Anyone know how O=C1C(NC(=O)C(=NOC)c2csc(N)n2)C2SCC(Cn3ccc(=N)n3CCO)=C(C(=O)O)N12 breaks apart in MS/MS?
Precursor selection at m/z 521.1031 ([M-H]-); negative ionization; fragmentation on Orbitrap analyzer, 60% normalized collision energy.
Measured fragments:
57.975	39	CNS-
65.014	16	C3HN2-
81.975	48	C3NS-
92.025	24	C4H2N3-
93.033	14	C4H3N3-
96.056	27	C4H6N3-
96.986	47	C3HN2S-
108.056	51	C5H6N3-
122.989	34	C4HN3S-
123.997	96	C4H2N3S-
137.005	25	C5H3N3S-
148.039	18
150.013	24	C6H4N3S-
163.008	100	C6H3N4S-
164.016	18	C6H4N4S-
175.026	25
